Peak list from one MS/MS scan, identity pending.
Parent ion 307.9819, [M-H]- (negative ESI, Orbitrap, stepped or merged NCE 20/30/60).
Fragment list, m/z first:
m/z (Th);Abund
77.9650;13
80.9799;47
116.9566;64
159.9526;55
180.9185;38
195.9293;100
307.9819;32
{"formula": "C10H12ClNO4S2", "smiles": "O=C(O)C1(NS(=O)(=O)c2ccc(Cl)s2)CCCC1"}
